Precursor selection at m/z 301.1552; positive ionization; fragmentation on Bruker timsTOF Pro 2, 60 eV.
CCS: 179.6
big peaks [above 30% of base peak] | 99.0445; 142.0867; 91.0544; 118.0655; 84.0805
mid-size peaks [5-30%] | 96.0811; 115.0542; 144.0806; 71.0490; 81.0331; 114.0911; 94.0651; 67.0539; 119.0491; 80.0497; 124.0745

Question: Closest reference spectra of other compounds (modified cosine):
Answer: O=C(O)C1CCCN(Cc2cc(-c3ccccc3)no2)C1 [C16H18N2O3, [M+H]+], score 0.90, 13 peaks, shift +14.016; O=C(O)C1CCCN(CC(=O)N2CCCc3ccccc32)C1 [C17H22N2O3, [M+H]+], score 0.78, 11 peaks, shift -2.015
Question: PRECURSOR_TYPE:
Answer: [M+H]+
Question: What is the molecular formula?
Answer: C17H20N2O3
Question: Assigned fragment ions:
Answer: 142.0867 C7H12NO2+, 118.0655 C8H8N+, 99.0445 C5H7O2+, 91.0544 C7H7+, 84.0805 C5H10N+
Question: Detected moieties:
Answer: carboxylic acid, tertiary amine, benzene ring, piperidine
Question: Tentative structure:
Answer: Cc1ccc(-c2cc(CN3CCCC(C(=O)O)C3)on2)cc1
